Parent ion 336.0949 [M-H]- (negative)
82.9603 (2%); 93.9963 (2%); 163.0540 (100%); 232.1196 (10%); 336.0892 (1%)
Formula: C11H17F2N5O3S
Fragments: 163.0540 C5H11N2O2S-
Smiles: CNS(=O)(=O)C1CCN(C(=O)Nc2cnn(C)c2C(F)F)C1
Instrument: Orbitrap ID-X
Collision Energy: NCE 20
